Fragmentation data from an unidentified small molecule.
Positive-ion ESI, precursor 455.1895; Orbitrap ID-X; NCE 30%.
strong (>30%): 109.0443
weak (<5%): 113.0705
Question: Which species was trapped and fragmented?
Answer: [M+H]+
Question: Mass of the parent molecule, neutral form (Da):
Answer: 454.1816
Question: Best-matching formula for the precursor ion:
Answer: C24H25F2N4O3+
Question: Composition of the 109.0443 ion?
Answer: C7H6F+
Question: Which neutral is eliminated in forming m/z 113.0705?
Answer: C19H16F2N2O2
Question: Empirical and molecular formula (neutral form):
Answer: C24H24F2N4O3
Question: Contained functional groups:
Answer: amide; benzene ring; piperazine; pyrazole; aryl fluoride
Question: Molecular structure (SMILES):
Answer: CC(=O)N1CCN(C(=O)c2cn(Cc3ccc(F)cc3)nc2OCc2ccc(F)cc2)CC1
